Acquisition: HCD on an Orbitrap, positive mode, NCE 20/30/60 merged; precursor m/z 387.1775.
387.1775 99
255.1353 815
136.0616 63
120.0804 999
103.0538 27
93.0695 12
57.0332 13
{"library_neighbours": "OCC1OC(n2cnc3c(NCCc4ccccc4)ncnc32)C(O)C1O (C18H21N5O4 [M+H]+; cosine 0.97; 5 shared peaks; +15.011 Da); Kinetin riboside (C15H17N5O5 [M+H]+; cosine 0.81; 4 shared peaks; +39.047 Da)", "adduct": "[M+H]+", "formula": "C18H22N6O4", "neutral_losses": "C5H8O4 (an anhydropentose) to 255.1353", "diagnostic_ions": "136.0616 = protonated adenine", "smiles": "Nc1ccc(CCNc2ncnc3c2ncn3C2OC(CO)C(O)C2O)cc1", "name": "APNEA"}
